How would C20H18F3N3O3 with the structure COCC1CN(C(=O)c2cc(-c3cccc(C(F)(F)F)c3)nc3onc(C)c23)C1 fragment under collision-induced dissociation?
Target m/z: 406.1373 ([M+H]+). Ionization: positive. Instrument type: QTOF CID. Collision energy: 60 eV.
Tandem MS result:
78.035 24
106.029 26
172.038 34
200.032 41
202.047 36
208.038 24
209.054 26
220.038 100
222.054 42
223.060 22
224.068 24
227.042 22
238.048 28
243.037 28
249.064 42
250.059 69
252.064 22
265.059 26
277.062 38
307.071 52
Ion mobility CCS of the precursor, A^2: 194.3
